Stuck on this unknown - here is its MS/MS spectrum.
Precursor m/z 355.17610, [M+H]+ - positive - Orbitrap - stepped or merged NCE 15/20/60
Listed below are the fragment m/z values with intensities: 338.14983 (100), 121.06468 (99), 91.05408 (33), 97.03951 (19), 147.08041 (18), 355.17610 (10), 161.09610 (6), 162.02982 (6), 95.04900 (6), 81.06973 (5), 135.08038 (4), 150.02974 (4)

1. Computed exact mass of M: 354.1692
2. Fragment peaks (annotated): 338.14983 C19H20N3O3+; 161.09610 C11H13O+; 147.08041 C10H11O+; 121.06468 C8H9O+; 91.05408 C7H7+
3. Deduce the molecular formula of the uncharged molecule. C19H22N4O3
4. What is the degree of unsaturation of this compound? 11
5. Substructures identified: amide; methoxy; benzene ring; piperidine
6. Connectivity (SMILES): c1ccc(CC2CCN(C(=O)c3nccnc3C(N)=O)CC2)cc1OC
